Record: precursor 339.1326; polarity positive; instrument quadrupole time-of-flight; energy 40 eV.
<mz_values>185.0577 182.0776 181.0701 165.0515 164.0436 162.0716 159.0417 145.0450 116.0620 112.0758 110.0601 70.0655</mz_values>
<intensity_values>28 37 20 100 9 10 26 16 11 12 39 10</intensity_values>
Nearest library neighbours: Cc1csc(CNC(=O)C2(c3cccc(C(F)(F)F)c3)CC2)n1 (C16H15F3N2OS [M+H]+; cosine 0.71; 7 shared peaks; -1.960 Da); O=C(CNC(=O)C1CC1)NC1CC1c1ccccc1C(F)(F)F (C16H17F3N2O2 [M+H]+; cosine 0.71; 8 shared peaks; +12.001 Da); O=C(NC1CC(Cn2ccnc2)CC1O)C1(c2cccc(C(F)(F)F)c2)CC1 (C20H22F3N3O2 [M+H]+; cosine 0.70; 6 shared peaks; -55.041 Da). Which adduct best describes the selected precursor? [M+H]+. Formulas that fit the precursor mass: C19H21ClF2O (+1.3 ppm), C17H17F3N2O2 (+3.3 ppm), C14H24ClFN2O2S (+6.6 ppm); 69 CHNOPSFCl formulas within 10 ppm. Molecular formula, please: C17H17F3N2O2. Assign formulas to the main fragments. 185.0577 C10H8F3+, 182.0776 C10H10F2N+, 165.0515 C10H7F2+, 159.0417 C8H6F3+, 110.0601 C6H8NO+. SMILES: FC(F)(F)c1ccc(C2CC2NC(=O)Cc2c(C)noc2C)cc1.
